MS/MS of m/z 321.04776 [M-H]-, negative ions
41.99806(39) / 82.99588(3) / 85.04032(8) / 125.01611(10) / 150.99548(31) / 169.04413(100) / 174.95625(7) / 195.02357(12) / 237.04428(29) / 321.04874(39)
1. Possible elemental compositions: C10H18ClF3N2S2 (-0.5 ppm), C15H15ClN2O2S (+2.4 ppm), C19H12FO2P (-2.7 ppm), C11H14O11 (+4.4 ppm); 51 CHNOPSFCl formulas within 5 ppm
2. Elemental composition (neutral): C15H15ClN2O2S
3. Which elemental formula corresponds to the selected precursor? C15H14ClN2O2S-
4. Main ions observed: 169.04413 C7H9N2OS-, 150.99548 C8H4ClO-, 41.99806 CNO-
5. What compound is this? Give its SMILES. O=C(Cc1ccc(Cl)cc1)NCCNC(=O)c1cccs1
6. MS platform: Orbitrap ID-X
7. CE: 20% (normalized)
